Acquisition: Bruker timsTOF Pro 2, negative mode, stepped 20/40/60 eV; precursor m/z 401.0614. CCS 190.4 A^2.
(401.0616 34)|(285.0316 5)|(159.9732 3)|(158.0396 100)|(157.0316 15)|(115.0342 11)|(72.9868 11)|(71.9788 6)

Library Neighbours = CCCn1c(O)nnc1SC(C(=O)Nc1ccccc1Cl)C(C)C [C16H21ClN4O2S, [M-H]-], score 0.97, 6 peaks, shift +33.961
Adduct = [M-H]-
Neutral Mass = 402.0684
Formula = C16H20Cl2N4O2S
Fragments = 159.9732 C6H4Cl2N-, 158.0396 C5H8N3OS-
Smiles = C(C)(C)C(Sc1nnc(O)n1CCC)C(=O)Nc1cc(Cl)ccc1Cl
